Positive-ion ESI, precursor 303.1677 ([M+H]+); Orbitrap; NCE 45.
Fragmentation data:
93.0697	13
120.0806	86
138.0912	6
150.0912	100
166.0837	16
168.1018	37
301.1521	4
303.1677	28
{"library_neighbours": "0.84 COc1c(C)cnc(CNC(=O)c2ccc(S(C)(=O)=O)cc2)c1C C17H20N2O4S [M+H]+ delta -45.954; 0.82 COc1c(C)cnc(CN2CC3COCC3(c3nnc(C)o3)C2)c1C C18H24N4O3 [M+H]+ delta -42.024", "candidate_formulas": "C15H21F3N2O (-0.6 ppm), C13H26N4S2 (+1.8 ppm), C17H25ClF2 (-2.9 ppm), C12H22F4N2O2 (-4.4 ppm), C12H22N4O5 (+4.6 ppm); 10 CHNOPSFCl formulas within 5 ppm", "formula": "C15H21F3N2O", "smiles": "COc1c(C)cnc(CN2CCC(C(F)(F)F)CC2)c1C"}
